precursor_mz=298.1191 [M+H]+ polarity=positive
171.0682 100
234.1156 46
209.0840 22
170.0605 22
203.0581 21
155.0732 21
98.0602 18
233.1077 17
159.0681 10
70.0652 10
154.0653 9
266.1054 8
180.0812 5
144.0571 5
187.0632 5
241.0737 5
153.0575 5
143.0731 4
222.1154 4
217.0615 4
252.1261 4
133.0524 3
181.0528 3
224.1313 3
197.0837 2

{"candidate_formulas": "C8H17ClFN7O2 (+0.7 ppm), C16H15N3O3 (+1.6 ppm), C8H16F5N3O3 (+2.2 ppm), C13H16FN3O4 (-2.2 ppm), C11H16ClN7O (+4.5 ppm); 16 CHNOPSFCl formulas within 5 ppm", "formula": "C16H15N3O3", "precursor_ion": "C16H16N3O3+", "fragments": "234.1156 C16H14N2+, 209.0840 C14H11NO+, 155.0732 C11H9N+", "smiles": "CN(C)C=CC(=O)c1ccnc(-c2ccc([N+](=O)[O-])cc2)c1", "instrument": "Orbitrap ID-X", "collision_energy": "NCE 60"}
